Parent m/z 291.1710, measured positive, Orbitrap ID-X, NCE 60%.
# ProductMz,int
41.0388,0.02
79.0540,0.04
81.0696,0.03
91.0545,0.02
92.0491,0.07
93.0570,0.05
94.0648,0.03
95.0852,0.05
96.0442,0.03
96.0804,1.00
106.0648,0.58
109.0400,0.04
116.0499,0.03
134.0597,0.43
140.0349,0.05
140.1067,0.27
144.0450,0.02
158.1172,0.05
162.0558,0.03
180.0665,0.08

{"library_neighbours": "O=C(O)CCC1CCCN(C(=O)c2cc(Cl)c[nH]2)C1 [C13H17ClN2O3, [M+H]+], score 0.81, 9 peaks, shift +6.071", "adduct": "[M+H]+", "formula": "C16H22N2O3", "fragments": "106.0648 C7H8N+, 96.0804 C6H10N+, 92.0491 C6H6N+", "groups": "carboxylic acid; amide; pyridine; piperidine", "smiles": "O=C(O)CCC1CCCN(C(=O)CCc2cccnc2)C1"}
